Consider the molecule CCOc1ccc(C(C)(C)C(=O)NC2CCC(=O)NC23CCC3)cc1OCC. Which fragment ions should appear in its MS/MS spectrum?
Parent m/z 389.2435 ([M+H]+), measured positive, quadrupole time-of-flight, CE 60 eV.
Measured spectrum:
# dominant, above 30% of base peak
105.0708 [C8H9+]; 123.0449; 133.0660 [C9H9O+]; 151.0761 [C9H11O2+]; 179.1074 [C11H15O2+]
# intermediate, 5-30%
79.0553 [C6H7+]; 111.0447; 123.0818 [C8H11O+]
CCS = 189.9
